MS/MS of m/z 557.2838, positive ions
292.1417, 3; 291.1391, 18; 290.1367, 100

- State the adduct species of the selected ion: [2M+Na]+
- exact_mass_neutral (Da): 267.1471
- What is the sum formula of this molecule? C14H21NO4
- For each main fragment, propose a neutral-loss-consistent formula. 290.1367 C14H21NNaO4+
- Note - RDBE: 5
- MS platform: Bruker timsTOF Pro 2
- Energy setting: stepped 20/40/60 eV
- Collision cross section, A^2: 232.8
